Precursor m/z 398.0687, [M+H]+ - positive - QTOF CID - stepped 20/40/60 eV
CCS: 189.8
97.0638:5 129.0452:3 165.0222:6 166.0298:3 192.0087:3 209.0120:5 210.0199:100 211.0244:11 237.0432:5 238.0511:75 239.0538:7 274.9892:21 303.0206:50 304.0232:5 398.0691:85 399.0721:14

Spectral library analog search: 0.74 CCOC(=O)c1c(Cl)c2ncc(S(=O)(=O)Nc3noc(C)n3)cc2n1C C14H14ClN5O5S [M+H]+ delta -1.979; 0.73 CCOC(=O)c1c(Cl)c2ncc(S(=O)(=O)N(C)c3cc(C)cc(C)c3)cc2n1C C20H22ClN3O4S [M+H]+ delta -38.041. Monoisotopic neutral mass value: 397.0612. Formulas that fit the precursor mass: C15H16ClN5O4S (+0.7 ppm), C14H18Cl2FN3O5 (+1.7 ppm), C16H16F5NOS2 (+5.2 ppm), C12H19F4NO5S2 (-6.7 ppm), C17H12FN7S2 (+8.7 ppm); 190 CHNOPSFCl formulas within 10 ppm. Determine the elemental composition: C15H16ClN5O4S. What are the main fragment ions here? 303.0206 C11H12ClN2O4S+; 274.9892 C9H8ClN2O4S+; 237.0432 C11H10ClN2O2+; 209.0120 C9H6ClN2O2+. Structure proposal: CCOC(=O)c1c(Cl)c2ncc(S(=O)(=O)Nc3ccnn3C)cc2n1C. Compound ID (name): ethyl 3-chloro-1-methyl-6-[(1-methyl-1H-pyrazol-5-yl)sulfamoyl]-1H-pyrrolo[3,2-b]pyridine-2-carboxylate.
